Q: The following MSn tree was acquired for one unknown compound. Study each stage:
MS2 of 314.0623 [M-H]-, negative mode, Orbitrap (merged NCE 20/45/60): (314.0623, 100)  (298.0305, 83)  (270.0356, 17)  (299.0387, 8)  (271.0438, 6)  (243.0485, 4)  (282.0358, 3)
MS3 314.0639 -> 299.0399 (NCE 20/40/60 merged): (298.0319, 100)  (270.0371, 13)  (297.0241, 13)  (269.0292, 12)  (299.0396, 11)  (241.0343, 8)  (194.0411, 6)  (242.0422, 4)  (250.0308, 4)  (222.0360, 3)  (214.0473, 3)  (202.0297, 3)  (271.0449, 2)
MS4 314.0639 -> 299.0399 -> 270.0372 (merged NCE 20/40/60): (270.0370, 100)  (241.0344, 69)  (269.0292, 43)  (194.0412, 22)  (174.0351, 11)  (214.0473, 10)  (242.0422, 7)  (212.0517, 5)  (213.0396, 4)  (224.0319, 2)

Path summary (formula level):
C17H10F2NO3- -(CH3)-> C16H7F2NO3- -(CHO)-> C15H6F2NO2-
Q: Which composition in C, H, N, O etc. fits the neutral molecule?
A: C17H11F2NO3
Q: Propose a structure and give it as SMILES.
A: COc1ccc(C(=O)c2c[nH]c3cc(F)c(F)cc3c2=O)cc1
